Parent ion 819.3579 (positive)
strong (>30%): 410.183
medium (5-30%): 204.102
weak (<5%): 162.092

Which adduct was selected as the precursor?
[2M+H]+
Q: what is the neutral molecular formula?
C21H23N5O4
Annotation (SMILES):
CC(=O)NC(CC(=O)Nc1cnc2c(c1)c(=O)n(C)c(=O)n2C)c1ccc(C)cc1
Instrument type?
Bruker timsTOF Pro 2
Energy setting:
20 eV
Collision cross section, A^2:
282.2
